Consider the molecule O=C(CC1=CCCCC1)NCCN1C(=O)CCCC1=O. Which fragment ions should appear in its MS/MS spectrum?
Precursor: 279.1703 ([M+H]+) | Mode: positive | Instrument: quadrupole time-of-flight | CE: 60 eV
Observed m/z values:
(67.054;6) [C5H7+] (69.034;5) [C4H5O+] (77.039;14) [C6H5+] (79.054;11) [C6H7+] (80.062;3) [C6H8+] (81.070;10) [C6H9+] (84.081;6) [C5H10N+] (86.061;6) [C4H8NO+] (87.056;4) [C3H7N2O+] (91.054;12) [C7H7+] (93.070;25) [C7H9+] (95.086;100) [C7H11+] (112.076;46) [C6H10NO+] (140.071;83) [C7H10NO2+]
